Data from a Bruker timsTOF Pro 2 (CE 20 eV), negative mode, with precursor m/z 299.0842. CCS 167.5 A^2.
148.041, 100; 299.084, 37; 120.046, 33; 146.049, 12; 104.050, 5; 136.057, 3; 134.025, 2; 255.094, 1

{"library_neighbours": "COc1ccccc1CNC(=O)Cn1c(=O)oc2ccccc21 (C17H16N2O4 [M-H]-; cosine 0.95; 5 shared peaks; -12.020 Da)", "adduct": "[M-H]-", "neutral_mass": "300.0910", "formula": "C16H13FN2O3", "fragments": "148.041 C8H6NO2-; 136.057 C8H7FN-; 120.046 C7H6NO-; 104.050 C7H6N-", "smiles": "O=C(Cn1c(=O)oc2ccccc21)NCc1ccc(F)cc1"}
